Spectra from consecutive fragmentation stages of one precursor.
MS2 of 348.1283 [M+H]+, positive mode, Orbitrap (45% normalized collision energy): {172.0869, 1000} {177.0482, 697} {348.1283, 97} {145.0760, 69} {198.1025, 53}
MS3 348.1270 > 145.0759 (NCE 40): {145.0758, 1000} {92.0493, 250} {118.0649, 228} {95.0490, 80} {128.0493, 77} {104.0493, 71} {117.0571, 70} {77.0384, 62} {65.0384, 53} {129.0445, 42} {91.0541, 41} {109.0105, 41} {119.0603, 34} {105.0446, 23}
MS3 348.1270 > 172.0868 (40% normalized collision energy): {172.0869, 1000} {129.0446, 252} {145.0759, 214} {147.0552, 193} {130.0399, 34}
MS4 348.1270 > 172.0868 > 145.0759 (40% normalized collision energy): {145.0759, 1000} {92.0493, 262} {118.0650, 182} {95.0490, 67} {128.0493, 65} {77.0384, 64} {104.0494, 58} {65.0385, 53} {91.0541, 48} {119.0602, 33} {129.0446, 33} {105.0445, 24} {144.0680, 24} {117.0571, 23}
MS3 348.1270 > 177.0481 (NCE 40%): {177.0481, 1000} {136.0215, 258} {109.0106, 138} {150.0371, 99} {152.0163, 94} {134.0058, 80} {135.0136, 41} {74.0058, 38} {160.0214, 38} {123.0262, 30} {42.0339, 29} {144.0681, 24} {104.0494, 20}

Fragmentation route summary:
C19H18N5S+ -(C9H8N2S)-> C10H10N3+ -(CHN)-> C9H9N2+
C19H18N5S+ -(C10H9N3)-> C9H9N2S+
1. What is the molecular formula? C19H17N5S
2. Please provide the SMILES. c1ccc2nc(N3CCN(c4nsc5ccccc45)CC3)cnc2c1
